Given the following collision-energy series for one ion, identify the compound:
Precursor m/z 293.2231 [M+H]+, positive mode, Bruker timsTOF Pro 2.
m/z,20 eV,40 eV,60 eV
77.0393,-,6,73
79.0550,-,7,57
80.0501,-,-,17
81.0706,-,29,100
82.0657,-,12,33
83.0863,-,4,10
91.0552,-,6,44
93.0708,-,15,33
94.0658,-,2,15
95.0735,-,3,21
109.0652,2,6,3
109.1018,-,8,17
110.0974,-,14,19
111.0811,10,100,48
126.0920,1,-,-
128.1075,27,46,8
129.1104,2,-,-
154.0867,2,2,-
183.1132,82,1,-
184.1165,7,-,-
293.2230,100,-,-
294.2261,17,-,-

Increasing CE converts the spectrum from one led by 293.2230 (C17H29N2O2+) to one led by 81.0706 (C6H9+).
Q: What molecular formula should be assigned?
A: C17H28N2O2
Q: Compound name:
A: 1-[2-(cyclopent-1-en-1-yl)-2-methylpropyl]-3-{6-oxaspiro[2.5]octan-1-yl}urea
Q: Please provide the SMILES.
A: CC(C)(CNC(=O)NC1CC12CCOCC2)C1=CCCC1
